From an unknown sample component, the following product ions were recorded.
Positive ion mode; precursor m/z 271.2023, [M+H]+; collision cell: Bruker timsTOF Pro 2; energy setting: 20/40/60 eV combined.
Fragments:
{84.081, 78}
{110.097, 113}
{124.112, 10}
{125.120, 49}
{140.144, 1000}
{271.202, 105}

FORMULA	C14H26N2O3
SMILES	OC(=O)C(C)N(C)C(=O)C(C(C)C)N1CCCCC1
